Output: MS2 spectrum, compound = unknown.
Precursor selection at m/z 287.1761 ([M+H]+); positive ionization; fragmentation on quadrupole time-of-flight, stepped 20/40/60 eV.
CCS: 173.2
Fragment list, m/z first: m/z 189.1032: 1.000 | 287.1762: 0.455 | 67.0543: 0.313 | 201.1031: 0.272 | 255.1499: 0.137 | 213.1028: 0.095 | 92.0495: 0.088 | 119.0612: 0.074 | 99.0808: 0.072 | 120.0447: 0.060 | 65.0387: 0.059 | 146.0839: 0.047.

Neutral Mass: 286.1681
Precursor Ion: C17H23N2O2+
Fragments: 255.1499 C16H19N2O+, 213.1028 C13H13N2O+, 201.1031 C12H13N2O+, 189.1032 C11H13N2O+, 99.0808 C6H11O+, 92.0495 C6H6N+, 67.0543 C5H7+, 65.0387 C5H5+
Formula: C17H22N2O2
Groups: methoxy, aniline nitrogen, benzene ring
Smiles: COCC(Nc1cccc(-c2nc(C)c(C)o2)c1)C1CC1
